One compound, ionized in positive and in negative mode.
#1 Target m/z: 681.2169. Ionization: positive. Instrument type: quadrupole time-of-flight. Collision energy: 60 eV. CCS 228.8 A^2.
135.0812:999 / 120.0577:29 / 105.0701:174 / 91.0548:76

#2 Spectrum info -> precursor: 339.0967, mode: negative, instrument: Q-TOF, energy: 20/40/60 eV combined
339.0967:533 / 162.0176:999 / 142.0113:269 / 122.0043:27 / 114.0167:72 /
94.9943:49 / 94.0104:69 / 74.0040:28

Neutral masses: 340.1048 from 681.2169 as [2M+H]+; 340.1040 from 339.0967 as [M-H]-.
1. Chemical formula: C16H15F3N2O3
2. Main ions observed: from the [2M+H]+ precursor, 105.0701 C8H9+; 91.0548 C7H7+
3. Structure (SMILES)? c1(=O)[nH]c(C(=O)NCc2ccc(COC)cc2)ccc1C(F)(F)F
